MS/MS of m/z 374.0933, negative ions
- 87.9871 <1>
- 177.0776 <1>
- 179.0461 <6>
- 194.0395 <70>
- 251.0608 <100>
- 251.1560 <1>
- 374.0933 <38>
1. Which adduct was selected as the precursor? [M-H]-
2. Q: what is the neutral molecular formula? C16H17N5O4S
3. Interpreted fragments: 251.0608 C10H11N4O2S-, 194.0395 C8H8N3OS-, 179.0461 C8H7N2O3-
4. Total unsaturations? 11
5. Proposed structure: Cc1occc1-c1nnc(SCC(=O)NC(=O)NCc2ccco2)n1C
6. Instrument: Bruker timsTOF Pro 2
7. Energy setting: 20 eV
8. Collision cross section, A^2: 188.0
